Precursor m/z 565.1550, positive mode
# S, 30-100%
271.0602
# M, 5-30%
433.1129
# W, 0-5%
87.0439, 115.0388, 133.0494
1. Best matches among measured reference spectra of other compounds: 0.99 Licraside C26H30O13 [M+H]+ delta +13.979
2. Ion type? [M+H]+
3. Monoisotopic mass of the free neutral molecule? 564.1479
4. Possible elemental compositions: C26H28O14 (-0.3 ppm), C18H30ClFN4O13 (-0.8 ppm), C27H24N4O10 (-2.7 ppm), C15H29F5N6O7S2 (+3.2 ppm); 390 CHNOPSFCl formulas within 5 ppm
5. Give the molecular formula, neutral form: C26H28O14
6. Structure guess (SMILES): O=c1c(-c2ccc(O)cc2)coc2cc(OC3OC(COC4OCC(O)(CO)C4O)C(O)C(O)C3O)cc(O)c12
7. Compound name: Ambocin
8. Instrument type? Orbitrap ID-X
9. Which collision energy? NCE 20%
